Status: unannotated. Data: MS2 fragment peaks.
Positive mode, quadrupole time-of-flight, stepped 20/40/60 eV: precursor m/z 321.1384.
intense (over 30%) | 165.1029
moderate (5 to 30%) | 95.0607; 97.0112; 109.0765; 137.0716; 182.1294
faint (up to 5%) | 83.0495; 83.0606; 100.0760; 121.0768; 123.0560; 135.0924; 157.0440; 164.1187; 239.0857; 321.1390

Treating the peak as [M+H]+ leaves a neutral of 321.1384 - 1.0073 = 320.1311 Da.
formula_candidates=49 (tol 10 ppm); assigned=C15H20N4O2S; error=+1.3 ppm; rdbe=8
Consistent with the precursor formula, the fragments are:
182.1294 C9H16N3O+, loss of C6H5NOS
165.1029 C9H13N2O+, loss of C6H8N2OS
137.0716 C7H9N2O+, loss of C8H12N2OS
109.0765 C6H9N2+, loss of C9H12N2O2S
97.0112 C5H5S+, loss of C10H16N4O2
95.0607 C5H7N2+, loss of C10H14N2O2S
Suggested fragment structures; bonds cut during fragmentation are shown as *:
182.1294 *NC1CCCOC1c1cnn(C)c1
165.1029 *C1CCCOC1c1cnn(C)c1
137.0716 *CCOC(*)c1cnn(C)c1
97.0112 *Cc1ccsc1
The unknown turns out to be 1-[(2R,3S)-2-(1-methyl-1H-pyrazol-4-yl)oxan-3-yl]-3-[(thiophen-3-yl)methyl]urea; its formula is C15H20N4O2S and its SMILES is N(C(=O)NCc1ccsc1)C1CCCOC1c1cnn(C)c1.
